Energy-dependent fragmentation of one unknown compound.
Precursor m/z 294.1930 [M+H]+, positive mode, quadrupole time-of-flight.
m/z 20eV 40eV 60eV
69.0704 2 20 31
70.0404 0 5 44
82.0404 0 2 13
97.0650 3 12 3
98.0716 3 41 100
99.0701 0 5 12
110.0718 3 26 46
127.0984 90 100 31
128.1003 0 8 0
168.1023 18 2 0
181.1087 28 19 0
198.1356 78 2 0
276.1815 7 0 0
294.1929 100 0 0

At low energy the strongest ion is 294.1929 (C14H24N5O2+), but at high energy 98.0716 (C4H8N3+) outgrows it.
Formula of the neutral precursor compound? C14H23N5O2
Structure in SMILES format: CCn1cnnc1CNC(=O)CCNC(=O)C1CCCC1
Putative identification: 3-(cyclopentylformamido)-N-[(4-ethyl-4H-1,2,4-triazol-3-yl)methyl]propanamide
